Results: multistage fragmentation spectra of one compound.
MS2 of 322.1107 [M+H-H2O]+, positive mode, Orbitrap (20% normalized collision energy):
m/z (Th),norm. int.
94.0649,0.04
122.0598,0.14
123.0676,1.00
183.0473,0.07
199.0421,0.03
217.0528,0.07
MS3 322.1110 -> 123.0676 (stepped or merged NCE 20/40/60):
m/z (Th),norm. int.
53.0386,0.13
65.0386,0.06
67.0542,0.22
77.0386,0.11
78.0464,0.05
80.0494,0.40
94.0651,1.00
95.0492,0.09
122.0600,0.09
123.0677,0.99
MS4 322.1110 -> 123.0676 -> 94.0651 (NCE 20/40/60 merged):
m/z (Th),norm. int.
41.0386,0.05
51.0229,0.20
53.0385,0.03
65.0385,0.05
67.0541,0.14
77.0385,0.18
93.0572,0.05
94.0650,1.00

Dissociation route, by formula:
C16H20NO4S+ -(C9H11O3S)-> C7H9NO+ -(CHO)-> C6H8N+
Q: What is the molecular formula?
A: C16H21NO5S
Q: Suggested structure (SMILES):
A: N(CC(C)(O)c1ccco1)S(=O)(=O)c1cc(C)c(C)cc1OC
